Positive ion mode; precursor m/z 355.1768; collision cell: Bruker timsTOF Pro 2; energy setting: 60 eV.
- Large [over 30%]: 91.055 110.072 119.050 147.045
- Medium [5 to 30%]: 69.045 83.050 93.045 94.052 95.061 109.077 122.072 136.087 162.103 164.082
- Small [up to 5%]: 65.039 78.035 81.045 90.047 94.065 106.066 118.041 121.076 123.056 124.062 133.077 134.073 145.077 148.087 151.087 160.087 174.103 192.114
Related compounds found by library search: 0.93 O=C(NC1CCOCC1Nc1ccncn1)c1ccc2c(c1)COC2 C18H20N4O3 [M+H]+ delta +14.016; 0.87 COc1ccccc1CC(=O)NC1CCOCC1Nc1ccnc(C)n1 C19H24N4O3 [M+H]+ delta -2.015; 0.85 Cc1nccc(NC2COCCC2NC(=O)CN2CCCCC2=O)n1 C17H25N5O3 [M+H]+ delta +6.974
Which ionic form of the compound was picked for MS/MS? [M+H]+
Formulas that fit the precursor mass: C19H22N4O3 (+0.9 ppm), C16H31FO3S2 (-1.0 ppm), C11H23F5N4O3 (+1.4 ppm), C12H19FN10O2 (+5.3 ppm), C17H19FN8 (-6.1 ppm); 54 CHNOPSFCl formulas within 10 ppm
Predicted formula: C19H22N4O3
Motif-indicating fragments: 91.055 = benzyl/tropylium
Best-matching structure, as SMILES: Cc1nccc(NC2COCCC2NC(=O)c2ccc3c(c2)COC3)n1
Identified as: N-[(3S,4S)-3-[(2-methylpyrimidin-4-yl)amino]oxan-4-yl]-1,3-dihydro-2-benzofuran-5-carboxamide
